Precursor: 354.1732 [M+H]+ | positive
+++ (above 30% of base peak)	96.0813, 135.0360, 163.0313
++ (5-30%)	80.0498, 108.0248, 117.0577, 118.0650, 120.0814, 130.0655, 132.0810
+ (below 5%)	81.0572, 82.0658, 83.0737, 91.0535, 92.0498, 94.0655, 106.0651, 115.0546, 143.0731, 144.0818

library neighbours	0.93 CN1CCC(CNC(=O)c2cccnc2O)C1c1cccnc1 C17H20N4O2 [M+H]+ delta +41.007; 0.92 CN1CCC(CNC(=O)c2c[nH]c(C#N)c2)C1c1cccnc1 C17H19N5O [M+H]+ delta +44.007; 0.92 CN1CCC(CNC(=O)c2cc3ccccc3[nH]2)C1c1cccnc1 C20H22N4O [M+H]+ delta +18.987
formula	C19H20FN5O
smiles	[nH]1cnc2c(C(=O)NCC3CCN(C)C3c3cccnc3)cc(F)cc12
name	6-fluoro-N-{[(2R,3S)-1-methyl-2-(pyridin-3-yl)pyrrolidin-3-yl]methyl}-1H-1,3-benzodiazole-4-carboxamide
instrument	Bruker timsTOF Pro 2
collision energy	60 eV
ccs	186.4
